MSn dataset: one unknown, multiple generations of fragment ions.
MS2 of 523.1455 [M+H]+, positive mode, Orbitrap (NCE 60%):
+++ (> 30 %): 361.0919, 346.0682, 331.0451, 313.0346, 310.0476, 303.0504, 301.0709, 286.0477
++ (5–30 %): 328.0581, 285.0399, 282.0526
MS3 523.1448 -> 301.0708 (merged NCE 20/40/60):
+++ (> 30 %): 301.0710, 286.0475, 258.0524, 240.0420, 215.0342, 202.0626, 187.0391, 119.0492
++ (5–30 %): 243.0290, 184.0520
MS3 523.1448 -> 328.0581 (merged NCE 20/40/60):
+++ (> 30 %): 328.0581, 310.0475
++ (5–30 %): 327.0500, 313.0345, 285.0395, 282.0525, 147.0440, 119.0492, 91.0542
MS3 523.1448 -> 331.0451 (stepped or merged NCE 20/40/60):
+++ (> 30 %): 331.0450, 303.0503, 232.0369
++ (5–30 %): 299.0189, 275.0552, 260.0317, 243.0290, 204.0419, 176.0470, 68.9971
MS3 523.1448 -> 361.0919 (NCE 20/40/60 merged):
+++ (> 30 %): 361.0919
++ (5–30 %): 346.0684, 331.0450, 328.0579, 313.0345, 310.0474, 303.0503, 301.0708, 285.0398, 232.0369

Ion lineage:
C24H27O13+ -(C8H14O7)-> C16H13O6+
C24H27O13+ -(C7H15O6)-> C17H12O7+
C24H27O13+ -(C8H16O5)-> C16H11O8+
C24H27O13+ -(C6H10O5)-> C18H17O8+
Determine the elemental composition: C24H26O13
Assign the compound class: Isoflavonoids / Isoflavonoid O-glycosides
Propose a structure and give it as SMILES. COc1cc(OC)c(-c2coc3cc(OC4OC(CO)C(O)C(O)C4O)c(OC)c(O)c3c2=O)cc1O
